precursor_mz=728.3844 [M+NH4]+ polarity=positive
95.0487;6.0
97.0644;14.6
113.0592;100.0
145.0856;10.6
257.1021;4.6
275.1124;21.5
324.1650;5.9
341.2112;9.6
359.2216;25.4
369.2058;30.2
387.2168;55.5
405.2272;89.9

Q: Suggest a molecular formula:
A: C36H54O14
Q: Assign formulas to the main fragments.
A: 405.2272 C23H33O6+, 387.2168 C23H31O5+, 369.2058 C23H29O4+, 359.2216 C22H31O4+, 275.1124 C12H19O7+, 145.0856 C7H13O3+, 113.0592 C6H9O2+, 97.0644 C6H9O+
Q: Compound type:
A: Steroids and steroid derivatives / Steroid lactones
Q: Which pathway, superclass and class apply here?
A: Terpenoids / Steroids / Cardenolides
Q: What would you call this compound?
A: Strophanthin K
Q: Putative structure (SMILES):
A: COC1CC(OC2CCC3(C=O)C4CCC5(C)C(C6=CC(=O)OC6)CCC5(O)C4CCC3(O)C2)OC(C)C1OC1OC(CO)C(O)C(O)C1O
Q: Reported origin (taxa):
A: Strophanthus kombe, Adonis tianschanica and others
Q: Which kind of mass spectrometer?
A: Orbitrap ID-X
Q: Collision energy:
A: 15% (normalized)
